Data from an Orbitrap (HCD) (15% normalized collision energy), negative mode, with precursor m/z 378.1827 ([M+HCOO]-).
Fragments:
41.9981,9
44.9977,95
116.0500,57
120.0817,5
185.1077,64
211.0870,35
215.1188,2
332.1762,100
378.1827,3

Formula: C21H23N3O
Smiles: CCc1ccc(NC(=O)N2CCCC2C(C#N)c2ccccc2)cc1
